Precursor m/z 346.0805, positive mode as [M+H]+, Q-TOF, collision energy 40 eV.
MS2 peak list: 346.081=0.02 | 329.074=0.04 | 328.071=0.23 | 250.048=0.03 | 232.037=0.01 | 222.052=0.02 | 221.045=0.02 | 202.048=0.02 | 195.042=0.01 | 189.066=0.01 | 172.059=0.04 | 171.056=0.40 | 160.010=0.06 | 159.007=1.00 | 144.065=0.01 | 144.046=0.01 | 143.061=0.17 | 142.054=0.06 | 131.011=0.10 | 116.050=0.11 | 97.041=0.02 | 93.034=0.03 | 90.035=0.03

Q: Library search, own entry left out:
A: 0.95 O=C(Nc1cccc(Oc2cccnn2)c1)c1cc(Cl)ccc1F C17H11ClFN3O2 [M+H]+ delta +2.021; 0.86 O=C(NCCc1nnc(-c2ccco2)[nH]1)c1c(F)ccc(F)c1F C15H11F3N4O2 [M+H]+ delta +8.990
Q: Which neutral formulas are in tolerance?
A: C17H10F3N3O2 (+2.1 ppm), C15H15F3NO3P (-2.7 ppm), C14H19NO5S2 (+8.0 ppm), C15H18F2NO2PS (-9.2 ppm); 98 CHNOPSFCl formulas within 10 ppm
Q: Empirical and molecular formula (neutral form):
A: C17H10F3N3O2
Q: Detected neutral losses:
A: H2O (water) to 328.071
Q: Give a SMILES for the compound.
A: O=C(Nc1cccc(Oc2cccnn2)c1)c1cc(F)c(F)c(F)c1
